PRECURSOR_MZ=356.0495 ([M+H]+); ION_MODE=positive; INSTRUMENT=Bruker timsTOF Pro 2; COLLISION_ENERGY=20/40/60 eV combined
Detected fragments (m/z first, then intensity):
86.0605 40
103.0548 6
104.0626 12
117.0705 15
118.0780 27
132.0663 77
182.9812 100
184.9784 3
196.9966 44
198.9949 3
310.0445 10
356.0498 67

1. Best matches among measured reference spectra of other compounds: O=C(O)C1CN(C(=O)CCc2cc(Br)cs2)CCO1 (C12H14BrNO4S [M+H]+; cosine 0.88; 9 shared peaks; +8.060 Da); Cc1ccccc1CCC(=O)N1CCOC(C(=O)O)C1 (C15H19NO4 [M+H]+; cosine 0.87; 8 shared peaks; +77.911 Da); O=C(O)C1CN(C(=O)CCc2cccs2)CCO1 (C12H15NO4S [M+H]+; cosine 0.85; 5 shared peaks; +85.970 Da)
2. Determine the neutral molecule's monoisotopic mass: 355.0419
3. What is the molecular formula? C15H18BrNO4
4. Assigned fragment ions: 310.0445 C14H17BrNO2+, 196.9966 C9H10Br+, 182.9812 C8H8Br+, 132.0663 C5H10NO3+, 118.0780 C9H10+, 117.0705 C9H9+, 104.0626 C8H8+, 86.0605 C4H8NO+
5. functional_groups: carboxylic acid, amide, benzene ring, morpholine, aryl bromide
6. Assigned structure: Cc1cc(CCC(=O)N2CCOC(C(=O)O)C2)ccc1Br
